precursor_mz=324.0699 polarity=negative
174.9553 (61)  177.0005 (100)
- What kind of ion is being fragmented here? [M-H]-
- Suggest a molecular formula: C18H15NO3S
- Write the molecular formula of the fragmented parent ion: C18H14NO3S-
- Enter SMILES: Cc1ccccc1C(=O)NCc1ccc(C(=O)c2ccco2)s1
- Which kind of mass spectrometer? Orbitrap ID-X
- Collision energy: NCE 30%
